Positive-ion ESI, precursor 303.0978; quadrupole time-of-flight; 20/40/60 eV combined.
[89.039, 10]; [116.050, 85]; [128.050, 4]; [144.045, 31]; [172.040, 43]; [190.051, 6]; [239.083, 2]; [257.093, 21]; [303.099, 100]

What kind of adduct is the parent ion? [M+H]+
Which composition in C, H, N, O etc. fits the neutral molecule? C15H14N2O5
What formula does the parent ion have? C15H15N2O5+
Annotate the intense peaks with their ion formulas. 172.040 C10H6NO2+, 144.045 C9H6NO+, 116.050 C8H6N+
How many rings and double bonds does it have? 10
What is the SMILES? O=C(O)C1CN(C(=O)c2cc(O)nc3ccccc23)CCO1
Compound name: 4-(2-hydroxyquinoline-4-carbonyl)morpholine-2-carboxylic acid
